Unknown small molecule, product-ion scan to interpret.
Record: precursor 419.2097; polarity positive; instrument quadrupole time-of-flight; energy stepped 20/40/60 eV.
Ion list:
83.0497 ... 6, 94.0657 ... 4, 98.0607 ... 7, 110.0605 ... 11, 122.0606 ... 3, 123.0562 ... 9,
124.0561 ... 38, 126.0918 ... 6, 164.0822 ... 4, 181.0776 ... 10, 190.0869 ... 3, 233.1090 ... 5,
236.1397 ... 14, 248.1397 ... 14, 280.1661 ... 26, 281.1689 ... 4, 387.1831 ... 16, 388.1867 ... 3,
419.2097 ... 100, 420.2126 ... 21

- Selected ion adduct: [M+H]+
- Precursor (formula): C21H28FN4O4+
- From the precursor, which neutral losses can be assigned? CH4O (methanol) to 387.1831
- what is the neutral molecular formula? C21H27FN4O4
- Count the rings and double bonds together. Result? 10
- What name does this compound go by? N-(2-fluorophenyl)-2-{4-methoxy-4-[3-(oxan-4-yl)-1,2,4-oxadiazol-5-yl]piperidin-1-yl}acetamide
- Compound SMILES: COC1(c2nc(C3CCOCC3)no2)CCN(CC(=O)Nc2ccccc2F)CC1
